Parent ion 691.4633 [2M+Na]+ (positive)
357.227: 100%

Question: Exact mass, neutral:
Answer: 334.2369
Question: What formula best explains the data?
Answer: C18H30N4O2
Question: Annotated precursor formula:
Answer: C36H60N8NaO4+
Question: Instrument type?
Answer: Bruker timsTOF Pro 2
Question: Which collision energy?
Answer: 60 eV
Question: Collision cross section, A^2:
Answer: 262.4
